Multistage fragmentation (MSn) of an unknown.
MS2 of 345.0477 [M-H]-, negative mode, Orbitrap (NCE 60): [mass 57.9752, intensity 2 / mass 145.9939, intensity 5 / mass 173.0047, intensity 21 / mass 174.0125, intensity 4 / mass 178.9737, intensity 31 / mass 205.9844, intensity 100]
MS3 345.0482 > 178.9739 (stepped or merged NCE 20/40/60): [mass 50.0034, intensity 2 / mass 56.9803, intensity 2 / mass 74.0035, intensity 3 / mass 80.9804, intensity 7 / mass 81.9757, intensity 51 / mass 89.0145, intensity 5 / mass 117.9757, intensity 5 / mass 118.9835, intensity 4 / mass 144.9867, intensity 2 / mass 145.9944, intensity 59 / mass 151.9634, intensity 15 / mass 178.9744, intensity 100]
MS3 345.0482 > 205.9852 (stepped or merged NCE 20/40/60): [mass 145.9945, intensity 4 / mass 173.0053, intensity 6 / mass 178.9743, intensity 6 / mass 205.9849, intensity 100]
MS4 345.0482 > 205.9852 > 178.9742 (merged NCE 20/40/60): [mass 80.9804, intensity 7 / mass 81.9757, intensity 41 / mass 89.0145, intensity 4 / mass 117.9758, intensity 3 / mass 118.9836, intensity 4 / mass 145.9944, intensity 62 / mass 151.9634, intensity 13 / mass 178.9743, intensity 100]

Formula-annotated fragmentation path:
C15H13N4O2S2- -(C7H9NO2)-> C8H4N3S2- -(CHN)-> C7H3N2S2-
Formula: C15H14N4O2S2
Smiles: C=CC1OCCC1NC(=O)Nc1nc2ccc3scnc3c2s1
